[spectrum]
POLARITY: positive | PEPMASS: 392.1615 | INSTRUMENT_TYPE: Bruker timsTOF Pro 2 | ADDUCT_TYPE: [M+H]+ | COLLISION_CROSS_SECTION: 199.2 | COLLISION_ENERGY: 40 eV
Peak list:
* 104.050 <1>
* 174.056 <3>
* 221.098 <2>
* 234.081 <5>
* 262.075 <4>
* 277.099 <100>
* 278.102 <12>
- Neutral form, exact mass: 391.1532
- Formula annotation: C22H21N3O4
- Write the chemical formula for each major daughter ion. 277.099 C17H13N2O2+, 262.075 C16H10N2O2+
- Top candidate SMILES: COc1cccc(-c2nn(-c3ccccc3)cc2C(=O)N2CCC(C(=O)O)C2)c1
- Name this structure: 1-[3-(3-methoxyphenyl)-1-phenyl-1H-pyrazole-4-carbonyl]pyrrolidine-3-carboxylic acid
